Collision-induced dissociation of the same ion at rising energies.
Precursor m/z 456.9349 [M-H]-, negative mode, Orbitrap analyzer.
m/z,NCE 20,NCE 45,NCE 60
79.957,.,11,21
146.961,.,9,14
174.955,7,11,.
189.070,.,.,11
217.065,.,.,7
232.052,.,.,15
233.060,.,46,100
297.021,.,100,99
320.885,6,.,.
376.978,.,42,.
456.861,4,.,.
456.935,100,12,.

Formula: C16H10O10S3
Class: Pyrenes
Smiles: O=S(=O)(O)c1cc(O)c2ccc3c(S(=O)(=O)O)cc(S(=O)(=O)O)c4ccc1c2c34
Name: 8-Hydroxypyrene-1,3,6-trisulfonic acid
